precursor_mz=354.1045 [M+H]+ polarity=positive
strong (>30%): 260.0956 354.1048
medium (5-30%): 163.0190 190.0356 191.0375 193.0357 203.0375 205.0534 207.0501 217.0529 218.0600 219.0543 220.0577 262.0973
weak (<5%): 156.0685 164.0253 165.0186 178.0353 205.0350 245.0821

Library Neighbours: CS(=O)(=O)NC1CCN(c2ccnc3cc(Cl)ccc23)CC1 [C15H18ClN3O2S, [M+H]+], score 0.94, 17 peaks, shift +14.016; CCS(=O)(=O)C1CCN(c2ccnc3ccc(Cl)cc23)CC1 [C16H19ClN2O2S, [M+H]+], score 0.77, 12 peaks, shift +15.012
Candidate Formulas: C8H22Cl2FN7OS (+1.3 ppm), C16H20ClN3O2S (+2.1 ppm), C10H20F4N3O2PS (+6.3 ppm); 97 CHNOPSFCl formulas within 10 ppm
Formula: C16H20ClN3O2S
Smiles: CCS(=O)(=O)NC1CCN(c2ccnc3cc(Cl)ccc23)CC1
Instrument: Bruker timsTOF Pro 2
Collision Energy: 20/40/60 eV combined
Ccs: 182.4
